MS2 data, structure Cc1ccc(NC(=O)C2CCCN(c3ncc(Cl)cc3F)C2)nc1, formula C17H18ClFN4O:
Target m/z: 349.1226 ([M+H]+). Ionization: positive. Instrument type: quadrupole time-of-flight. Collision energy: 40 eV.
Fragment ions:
109.077;128 159.013;346[C6H5ClFN2+] 173.029;86[C7H7ClFN2+] 185.028;333[C8H7ClFN2+] 213.059;999[C10H11ClFN2+]
223.044;137[C11H9ClFN2+] 241.055;199[C11H11ClFN2O+]
Ion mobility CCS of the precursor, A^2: 179.1
